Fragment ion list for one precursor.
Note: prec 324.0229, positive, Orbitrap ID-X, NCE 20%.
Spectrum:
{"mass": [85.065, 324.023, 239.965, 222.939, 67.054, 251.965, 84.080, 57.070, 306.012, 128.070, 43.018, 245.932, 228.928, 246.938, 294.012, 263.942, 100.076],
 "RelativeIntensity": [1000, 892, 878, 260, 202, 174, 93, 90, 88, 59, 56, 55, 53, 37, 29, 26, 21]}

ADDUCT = [M+H]+
FORMULA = C14H14BrNO3
SMILES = O=C(NCC1CCCO1)c1cc2cc(Br)ccc2o1
